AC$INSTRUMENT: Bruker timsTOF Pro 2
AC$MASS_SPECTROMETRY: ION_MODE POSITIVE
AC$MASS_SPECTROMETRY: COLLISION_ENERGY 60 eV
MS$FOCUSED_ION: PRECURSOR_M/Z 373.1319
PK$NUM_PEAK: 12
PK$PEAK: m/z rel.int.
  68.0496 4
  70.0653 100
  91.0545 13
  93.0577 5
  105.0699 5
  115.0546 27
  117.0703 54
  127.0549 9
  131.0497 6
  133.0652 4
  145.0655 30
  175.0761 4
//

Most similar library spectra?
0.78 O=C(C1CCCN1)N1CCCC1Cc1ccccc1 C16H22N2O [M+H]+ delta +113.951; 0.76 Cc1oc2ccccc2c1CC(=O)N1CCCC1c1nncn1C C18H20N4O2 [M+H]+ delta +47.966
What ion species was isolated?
[M+H]+
Which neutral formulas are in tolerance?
C20H21ClN2O3 (+1.5 ppm), C18H20N4O3S (-2.7 ppm), C10H18F6N4O4 (+3.8 ppm), C15H21FN4O4S (-5.7 ppm), C15H23F3O5S (+7.5 ppm); 114 CHNOPSFCl formulas within 10 ppm
Q: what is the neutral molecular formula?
C20H21ClN2O3
Main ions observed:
145.0655 C10H9O+, 117.0703 C9H9+, 115.0546 C9H7+, 91.0545 C7H7+, 70.0653 C4H8N+
Which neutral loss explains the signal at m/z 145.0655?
C10H13ClN2O2
Which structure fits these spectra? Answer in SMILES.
O=C(Nc1cccc(Cl)c1)N1CCCC1c1ccc2c(c1)OCCCO2
